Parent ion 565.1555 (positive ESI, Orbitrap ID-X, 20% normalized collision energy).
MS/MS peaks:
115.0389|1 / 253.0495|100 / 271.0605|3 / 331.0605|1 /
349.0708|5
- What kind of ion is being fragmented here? [M+H]+
- Give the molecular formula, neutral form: C26H28O14
- Can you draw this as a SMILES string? O=C1c2ccccc2C(=O)c2c1cc(OC1OC(COC3OCC(O)C(O)C3O)C(O)C(O)C1O)c(CO)c2O
- Which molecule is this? Lucidin-3-O-primveroside
- Which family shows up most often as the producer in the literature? Rubiaceae
